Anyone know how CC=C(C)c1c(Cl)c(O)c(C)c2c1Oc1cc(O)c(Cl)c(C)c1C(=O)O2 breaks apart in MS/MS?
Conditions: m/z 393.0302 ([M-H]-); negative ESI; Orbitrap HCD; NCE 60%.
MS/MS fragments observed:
mz,intensity,formula
138.995,63,C7H4ClO-
145.065,27,C10H9O-
157.006,26,C7H6ClO2-
182.985,34,C8H4ClO3-
222.068,18,
234.067,20,
250.062,24,
257.036,18,
265.086,31,
269.036,29,
285.031,21,
286.039,46,
297.030,37,
298.039,52,C17H11ClO3-
301.062,61,C17H14ClO3-
314.034,100,C17H11ClO4-
